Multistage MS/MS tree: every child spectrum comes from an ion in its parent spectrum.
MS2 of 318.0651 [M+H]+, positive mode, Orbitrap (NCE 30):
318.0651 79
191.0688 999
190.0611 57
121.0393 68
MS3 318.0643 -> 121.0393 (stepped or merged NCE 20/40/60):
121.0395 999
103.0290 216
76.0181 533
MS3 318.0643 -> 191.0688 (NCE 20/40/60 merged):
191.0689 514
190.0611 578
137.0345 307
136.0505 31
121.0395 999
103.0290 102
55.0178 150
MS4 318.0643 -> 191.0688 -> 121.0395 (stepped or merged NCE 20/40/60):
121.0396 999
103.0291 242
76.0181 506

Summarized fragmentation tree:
C15H13ClN3O3+ -(C6H4ClO)-> C9H9N3O2+
{"formula": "C15H12ClN3O3", "smiles": "CC(Oc1cccc(Cl)c1)c1nc(-c2ccc(=O)[nH]c2)no1"}
